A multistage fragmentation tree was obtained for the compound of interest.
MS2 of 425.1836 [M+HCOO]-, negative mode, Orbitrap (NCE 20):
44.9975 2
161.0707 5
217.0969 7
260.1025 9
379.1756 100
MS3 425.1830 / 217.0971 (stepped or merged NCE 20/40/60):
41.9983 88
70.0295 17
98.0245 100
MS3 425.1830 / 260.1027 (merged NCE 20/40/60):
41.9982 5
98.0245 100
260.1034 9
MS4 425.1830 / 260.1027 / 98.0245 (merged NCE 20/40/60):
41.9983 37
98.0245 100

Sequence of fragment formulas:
C22H25N4O5-, minus C10H12N2O3 gives C12H13N2O2-
C22H25N4O5-, minus C9H11NO2 gives C13H14N3O3-, minus C9H10N2O gives C4H4NO2-
Question: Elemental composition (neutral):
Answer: C21H24N4O3
Question: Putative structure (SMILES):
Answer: O=C(CCNC(=O)C1CC(=O)N(Cc2ccccc2)C1)NCc1cccnc1
Question: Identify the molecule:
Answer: 3-[(1-benzyl-5-oxopyrrolidin-3-yl)formamido]-N-[(pyridin-3-yl)methyl]propanamide
